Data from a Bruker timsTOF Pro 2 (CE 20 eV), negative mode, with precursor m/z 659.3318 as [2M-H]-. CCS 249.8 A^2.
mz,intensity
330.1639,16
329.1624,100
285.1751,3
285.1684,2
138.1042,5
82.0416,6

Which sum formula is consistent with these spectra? C17H22N4O3. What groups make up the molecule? carboxylic acid, tertiary amine, benzene ring. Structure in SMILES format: CC(C)Cn1ncnc1CN1CCOc2ccccc2C1C(=O)O.
